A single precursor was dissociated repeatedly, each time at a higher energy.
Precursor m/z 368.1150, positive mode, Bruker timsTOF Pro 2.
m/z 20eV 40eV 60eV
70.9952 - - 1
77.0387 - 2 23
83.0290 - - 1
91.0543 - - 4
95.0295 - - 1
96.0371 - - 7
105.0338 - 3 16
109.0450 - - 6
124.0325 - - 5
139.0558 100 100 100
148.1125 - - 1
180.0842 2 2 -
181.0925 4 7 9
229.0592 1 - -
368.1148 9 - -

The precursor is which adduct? [M+H]+. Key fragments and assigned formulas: 139.0558 C8H8FO+, 105.0338 C7H5O+, 77.0387 C6H5+. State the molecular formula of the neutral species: C18H22FNO2S2. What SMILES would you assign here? COc1ccc(CS(=O)Cc2csc(C3CCCCC3)n2)cc1F.
